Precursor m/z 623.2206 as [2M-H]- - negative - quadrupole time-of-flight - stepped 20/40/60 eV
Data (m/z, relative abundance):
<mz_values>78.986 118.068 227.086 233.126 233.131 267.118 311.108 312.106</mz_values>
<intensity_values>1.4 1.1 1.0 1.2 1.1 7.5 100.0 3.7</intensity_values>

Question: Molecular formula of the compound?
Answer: C14H20N2O4S
Question: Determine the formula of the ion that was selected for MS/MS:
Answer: C28H39N4O8S2-
Question: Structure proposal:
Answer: CC1CN(Cc2ccccc2C(=O)O)CCN1S(C)(=O)=O
Question: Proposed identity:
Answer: 2-{[(3R)-4-methanesulfonyl-3-methylpiperazin-1-yl]methyl}benzoic acid
